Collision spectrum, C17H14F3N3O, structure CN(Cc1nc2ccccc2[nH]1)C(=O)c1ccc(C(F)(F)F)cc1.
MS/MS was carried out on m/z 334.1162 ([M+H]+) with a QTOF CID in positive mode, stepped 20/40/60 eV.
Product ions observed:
mz,intensity,formula
77.039,5,C6H5+
104.050,11,C7H6N+
131.061,100,C8H7N2+
145.027,23,C7H4F3+
173.022,25,C8H4F3O+
334.117,47,C17H15F3N3O+
CCS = 179.6
